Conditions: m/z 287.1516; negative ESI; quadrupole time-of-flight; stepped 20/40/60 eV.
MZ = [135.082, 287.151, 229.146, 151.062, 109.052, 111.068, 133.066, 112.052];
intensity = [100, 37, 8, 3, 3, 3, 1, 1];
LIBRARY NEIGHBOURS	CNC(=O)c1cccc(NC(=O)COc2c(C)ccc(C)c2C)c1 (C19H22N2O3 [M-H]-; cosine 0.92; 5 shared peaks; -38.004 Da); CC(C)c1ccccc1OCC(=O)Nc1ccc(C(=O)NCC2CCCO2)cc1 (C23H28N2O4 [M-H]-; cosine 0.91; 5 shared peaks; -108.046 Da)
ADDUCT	[M-H]-
FORMULA	C15H20N4O2
PRECURSOR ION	C15H19N4O2-
FRAGMENTS	229.146 C13H17N4-, 151.062 C6H7N4O-, 135.082 C9H11O-
GROUPS	amide; benzene ring
SMILES	Cc1cc(C)c(OCC(=O)Nc2nc(C)nn2C)c(C)c1
